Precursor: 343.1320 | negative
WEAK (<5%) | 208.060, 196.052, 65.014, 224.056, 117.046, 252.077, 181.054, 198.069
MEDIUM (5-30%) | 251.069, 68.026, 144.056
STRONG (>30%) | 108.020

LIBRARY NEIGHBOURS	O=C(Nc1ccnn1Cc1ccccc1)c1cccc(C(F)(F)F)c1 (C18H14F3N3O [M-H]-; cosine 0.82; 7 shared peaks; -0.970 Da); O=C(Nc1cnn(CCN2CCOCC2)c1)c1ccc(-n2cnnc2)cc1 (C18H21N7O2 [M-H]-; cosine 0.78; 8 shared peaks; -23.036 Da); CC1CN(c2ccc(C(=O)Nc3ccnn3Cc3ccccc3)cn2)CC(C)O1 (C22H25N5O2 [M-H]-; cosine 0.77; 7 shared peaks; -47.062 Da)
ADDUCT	[M-H]-
NEUTRAL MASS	344.1386
FORMULA	C19H16N6O
FRAGMENTS	251.069 C12H7N6O-, 108.020 C4H2N3O-, 68.026 C2H2N3-
SMILES	O=C(Nc1ccn(Cc2ccccc2)n1)c1ccc(-n2cnnc2)cc1
NAME	N-(1-benzyl-1H-pyrazol-3-yl)-4-(4H-1,2,4-triazol-4-yl)benzamide
INSTRUMENT	Bruker timsTOF Pro 2
COLLISION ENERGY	60 eV
CCS	196.6
